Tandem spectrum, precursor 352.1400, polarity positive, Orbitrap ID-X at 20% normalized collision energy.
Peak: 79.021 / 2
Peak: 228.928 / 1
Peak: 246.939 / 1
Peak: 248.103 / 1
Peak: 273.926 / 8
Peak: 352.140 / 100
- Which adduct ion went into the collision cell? [M+H]+
- Molecule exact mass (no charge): 351.1331
- Candidate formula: C18H17N5O3
- Precursor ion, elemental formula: C18H18N5O3+
- Which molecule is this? PIK-90
- SMILES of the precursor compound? COc1ccc2c3n(c(=NC(=O)c4cccnc4)nc2c1OC)CCN3
